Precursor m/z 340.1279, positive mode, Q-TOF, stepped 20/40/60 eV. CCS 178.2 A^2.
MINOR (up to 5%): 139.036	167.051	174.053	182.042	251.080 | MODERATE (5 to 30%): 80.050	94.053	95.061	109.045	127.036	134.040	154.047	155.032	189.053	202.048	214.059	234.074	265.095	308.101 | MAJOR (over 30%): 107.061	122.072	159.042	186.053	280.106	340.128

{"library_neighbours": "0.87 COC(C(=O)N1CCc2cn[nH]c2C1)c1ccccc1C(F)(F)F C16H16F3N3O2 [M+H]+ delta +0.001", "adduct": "[M+H]+", "neutral_mass": "339.1195", "formula": "C16H16F3N3O2", "precursor_ion": "C16H17F3N3O2+", "smiles": "C(OC)(C(=O)N1CCc2nc[nH]c2C1)c1ccccc1C(F)(F)F"}
